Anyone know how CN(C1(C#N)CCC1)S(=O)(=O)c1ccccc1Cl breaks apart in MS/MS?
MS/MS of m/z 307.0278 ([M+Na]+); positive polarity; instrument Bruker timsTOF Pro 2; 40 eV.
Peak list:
(82.0657) 6 C5H8N+; (111.0001) 100 C6H4Cl+; (114.0034) 7; (139.0059) 26; (158.9624) 6; (158.9669) 43 C6H4ClOS+; (174.9622) 69 C6H4ClO2S+; (230.0000) 8; (258.0393) 18; (260.0271) 9
CCS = 165.8
